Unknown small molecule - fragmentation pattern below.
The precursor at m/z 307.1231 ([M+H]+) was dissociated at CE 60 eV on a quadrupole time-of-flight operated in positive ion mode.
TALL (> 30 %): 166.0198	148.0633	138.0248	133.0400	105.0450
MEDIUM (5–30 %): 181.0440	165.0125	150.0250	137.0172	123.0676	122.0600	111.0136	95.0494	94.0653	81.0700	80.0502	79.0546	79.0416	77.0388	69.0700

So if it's [M+H]+, the molecule itself is 307.1231 - 1.0073 = 306.1158 Da.
Accurate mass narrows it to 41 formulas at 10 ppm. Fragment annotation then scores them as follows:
C11H19FN4O3S -1.2 ppm, 77%
C14H18N4O2S +2.5 ppm, 100%
C9H19ClN8S +5.3 ppm, 98%
C9H19ClN8S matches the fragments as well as C14H18N4O2S; still, the formula is C14H18N4O2S (+2.5 ppm, RDBE 8).
Assigned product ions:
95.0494 C6H7O+, loss of C8H12N4OS
81.0700 C6H9+, loss of C8H10N4O2S
79.0546 C6H7+, loss of C8H12N4O2S
77.0388 C6H5+, loss of C8H14N4O2S; phenyl
69.0700 C5H9+, loss of C9H10N4O2S
Fragments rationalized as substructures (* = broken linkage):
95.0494 *Oc1ccc(*)cc1
79.0546 *c1ccc(*)cc1
77.0388 *c1ccc(*)cc1
Taken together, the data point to COc1ccc(-n2nnnc2SCC2CCOCC2)cc1 (C14H18N4O2S).
